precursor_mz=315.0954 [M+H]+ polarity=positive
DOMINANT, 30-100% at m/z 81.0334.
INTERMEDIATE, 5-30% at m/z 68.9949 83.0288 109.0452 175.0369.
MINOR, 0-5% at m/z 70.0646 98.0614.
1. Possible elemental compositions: C14H13F3N2O3 (+0.9 ppm), C7H10F4N8O2 (+5.9 ppm), C11H14N4O7 (+6.0 ppm), C14H16ClF5 (+6.5 ppm); 65 CHNOPSFCl formulas within 10 ppm
2. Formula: C14H13F3N2O3
3. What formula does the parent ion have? C14H14F3N2O3+
4. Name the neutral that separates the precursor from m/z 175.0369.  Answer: C6H8N2O2
5. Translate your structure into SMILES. O=C(NCc1ccc(OC(F)(F)F)cc1)NCc1ccco1
6. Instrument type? Bruker timsTOF Pro 2
7. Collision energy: 60 eV
8. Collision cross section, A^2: 166.5
